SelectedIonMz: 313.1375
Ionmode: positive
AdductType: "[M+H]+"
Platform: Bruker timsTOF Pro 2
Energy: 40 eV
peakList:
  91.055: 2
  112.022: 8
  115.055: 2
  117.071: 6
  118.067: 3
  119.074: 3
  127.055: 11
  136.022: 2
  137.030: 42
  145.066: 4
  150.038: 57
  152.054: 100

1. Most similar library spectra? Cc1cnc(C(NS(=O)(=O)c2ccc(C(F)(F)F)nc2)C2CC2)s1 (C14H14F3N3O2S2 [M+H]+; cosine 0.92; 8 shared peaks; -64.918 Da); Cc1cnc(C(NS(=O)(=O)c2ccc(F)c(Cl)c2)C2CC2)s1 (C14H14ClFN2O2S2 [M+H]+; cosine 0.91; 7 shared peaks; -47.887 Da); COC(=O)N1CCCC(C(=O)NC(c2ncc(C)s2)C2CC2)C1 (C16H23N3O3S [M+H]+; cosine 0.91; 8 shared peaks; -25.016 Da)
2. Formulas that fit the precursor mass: C18H20N2OS (+1.9 ppm), C13H20F4N2S (+6.1 ppm), C11H17FN8S (+6.8 ppm); 42 CHNOPSFCl formulas within 10 ppm
3. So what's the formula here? C18H20N2OS
4. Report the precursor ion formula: C18H21N2OS+
5. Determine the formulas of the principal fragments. 152.054 C8H10NS+, 150.038 C8H8NS+, 145.066 C10H9O+, 137.030 C7H7NS+, 127.055 C10H7+, 119.074 C8H9N+, 117.071 C9H9+, 112.022 C5H6NS+
6. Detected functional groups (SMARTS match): amide; benzene ring; thiazole
7. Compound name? N-[cyclopropyl(5-methyl-1,3-thiazol-2-yl)methyl]-2-phenylcyclopropane-1-carboxamide
8. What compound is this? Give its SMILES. Cc1cnc(C(NC(=O)C2CC2c2ccccc2)C2CC2)s1
